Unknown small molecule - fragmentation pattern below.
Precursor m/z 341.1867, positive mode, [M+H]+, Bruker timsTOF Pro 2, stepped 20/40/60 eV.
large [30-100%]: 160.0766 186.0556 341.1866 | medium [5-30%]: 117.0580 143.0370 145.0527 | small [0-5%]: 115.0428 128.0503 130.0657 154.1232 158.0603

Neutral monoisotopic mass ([M+H]+): 341.1867 - 1.0073 = 340.1794 Da
Entry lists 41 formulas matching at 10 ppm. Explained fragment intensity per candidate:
C13H24N8OS +0.1 ppm, 100%
C20H24N2O3 +2.1 ppm, 100%
C15H25ClN6O +4.7 ppm, 98%
C14H25N6O2P +5.2 ppm, 66%
Equal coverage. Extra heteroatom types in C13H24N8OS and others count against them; C20H24N2O3 stands (+2.1 ppm, RDBE 10).
Reading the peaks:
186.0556 C11H8NO2+, loss of C9H17NO
160.0766 C10H10NO+, loss of C10H15NO2
145.0527 C9H7NO+, loss of C11H18NO2
143.0370 C9H5NO+, loss of C11H20NO2
117.0580 C8H7N+, loss of C12H18NO3
Candidate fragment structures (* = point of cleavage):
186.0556 *C(=O)c1c(OC)cnc2ccccc12
160.0766 *c1c(OC)cnc2ccccc12
145.0527 *Oc1cnc2ccccc2c1*
143.0370 *Oc1cnc2ccccc2c1*
Match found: C20H24N2O3 / C12(CCCOC1)CCCN(C(=O)c1c(OC)cnc3ccccc13)C2
